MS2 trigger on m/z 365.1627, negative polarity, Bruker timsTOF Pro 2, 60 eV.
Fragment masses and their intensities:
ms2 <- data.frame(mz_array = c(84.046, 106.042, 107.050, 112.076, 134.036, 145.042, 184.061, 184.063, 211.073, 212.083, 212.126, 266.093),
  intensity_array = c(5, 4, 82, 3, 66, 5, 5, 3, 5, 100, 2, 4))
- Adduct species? [M-H]-
- Based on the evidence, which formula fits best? C20H22N4O3
- Substructures: amide; benzene ring; pyridine; pyrrolidine
- Deduced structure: CCC(=O)N1CCC(C(=O)Nc2ccc(NC(=O)c3ccccc3)nc2)C1
- Title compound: N-(6-benzamidopyridin-3-yl)-1-propanoylpyrrolidine-3-carboxamide
